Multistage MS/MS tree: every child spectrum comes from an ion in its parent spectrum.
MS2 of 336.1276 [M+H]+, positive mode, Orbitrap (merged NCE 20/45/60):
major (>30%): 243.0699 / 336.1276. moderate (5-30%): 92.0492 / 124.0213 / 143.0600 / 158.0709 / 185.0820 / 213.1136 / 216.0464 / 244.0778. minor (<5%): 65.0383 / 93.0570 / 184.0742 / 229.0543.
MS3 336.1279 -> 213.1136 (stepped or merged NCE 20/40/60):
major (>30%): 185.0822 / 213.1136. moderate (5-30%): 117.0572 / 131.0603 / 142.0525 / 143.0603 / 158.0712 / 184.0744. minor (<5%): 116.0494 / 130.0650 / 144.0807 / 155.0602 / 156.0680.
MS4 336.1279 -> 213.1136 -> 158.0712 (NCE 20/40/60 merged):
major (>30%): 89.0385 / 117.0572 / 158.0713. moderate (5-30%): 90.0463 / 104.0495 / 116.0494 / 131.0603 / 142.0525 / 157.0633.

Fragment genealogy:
C18H18N5S+ -(C6H5NS)-> C12H13N4+ -(C3H5N)-> C9H8N3+
Formula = C18H17N5S
Smiles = CCn1c(SCc2cccnc2)nnc1-c1c[nH]c2ccccc12
